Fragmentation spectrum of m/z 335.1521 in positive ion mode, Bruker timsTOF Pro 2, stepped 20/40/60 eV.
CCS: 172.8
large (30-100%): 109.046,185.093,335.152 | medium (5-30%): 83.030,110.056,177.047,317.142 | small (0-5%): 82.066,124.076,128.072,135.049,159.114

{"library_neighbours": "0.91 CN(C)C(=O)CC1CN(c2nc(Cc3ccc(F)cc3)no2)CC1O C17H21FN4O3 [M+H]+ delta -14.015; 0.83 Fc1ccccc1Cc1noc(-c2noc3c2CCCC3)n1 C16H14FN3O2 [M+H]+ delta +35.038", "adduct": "[M+H]+", "candidate_formulas": "C16H19FN4O3 (+2.1 ppm), C12H18N10S (+3.5 ppm), C16H27FO2S2 (+3.5 ppm), C14H16F2N8 (-5.3 ppm), C10H24ClFN4O5 (+8.7 ppm); 55 CHNOPSFCl formulas within 10 ppm", "formula": "C16H19FN4O3", "fragments": "317.142 C16H18FN4O2+; 177.047 C9H6FN2O+; 159.114 C7H15N2O2+; 109.046 C7H6F+", "groups": "amide; alcohol; benzene ring; pyrrolidine; aryl fluoride", "smiles": "CNC(=O)CC1CN(c2nc(Cc3ccc(F)cc3)no2)CC1O"}
